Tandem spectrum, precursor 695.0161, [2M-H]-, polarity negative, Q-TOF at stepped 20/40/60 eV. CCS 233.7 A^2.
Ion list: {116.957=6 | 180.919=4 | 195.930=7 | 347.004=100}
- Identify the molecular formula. C11H13ClN4O3S2
- Which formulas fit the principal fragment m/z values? 347.004 C11H12ClN4O3S2-; 195.930 C4H3ClNO2S2-; 180.919 C4H2ClO2S2-; 116.957 C4H2ClS-
- What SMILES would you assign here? O=c1nc(C2CCN(S(=O)(=O)c3sccc3Cl)CC2)[nH][nH]1
- Library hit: 5-{1-[(3-chlorothiophen-2-yl)sulfonyl]piperidin-4-yl}-2,3-dihydro-1H-1,2,4-triazol-3-one
